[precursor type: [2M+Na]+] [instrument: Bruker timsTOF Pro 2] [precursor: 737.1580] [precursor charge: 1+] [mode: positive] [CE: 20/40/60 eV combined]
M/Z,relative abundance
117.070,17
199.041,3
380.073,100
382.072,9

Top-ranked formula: C19H16FNO3S. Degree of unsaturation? 12. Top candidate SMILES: c1(-c2nc(CS(=O)(=O)CC=Cc3ccccc3)co2)ccc(F)cc1. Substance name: 2-(4-fluorophenyl)-4-[(3-phenylprop-2-ene-1-sulfonyl)methyl]-1,3-oxazole.
